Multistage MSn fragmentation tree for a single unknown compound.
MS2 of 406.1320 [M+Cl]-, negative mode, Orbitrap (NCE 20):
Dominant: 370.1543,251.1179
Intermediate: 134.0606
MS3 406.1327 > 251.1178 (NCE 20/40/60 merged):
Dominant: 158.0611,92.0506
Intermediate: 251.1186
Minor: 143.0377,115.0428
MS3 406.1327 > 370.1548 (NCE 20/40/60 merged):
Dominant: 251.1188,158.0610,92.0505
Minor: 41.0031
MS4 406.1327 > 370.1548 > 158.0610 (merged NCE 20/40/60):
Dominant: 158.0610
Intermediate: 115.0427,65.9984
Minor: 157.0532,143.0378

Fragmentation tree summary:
C23H21ClN3O2- -(C7H6ClNO)-> C16H15N2O-
C23H21ClN3O2- -(ClH)-> C23H20N3O2- -(C13H12N2O)-> C10H8NO-
Q: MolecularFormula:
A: C23H21N3O2
Q: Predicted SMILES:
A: CC1(CC(=O)Nc2ccccc2)Nc2ccccc2C(=O)N1c1ccccc1
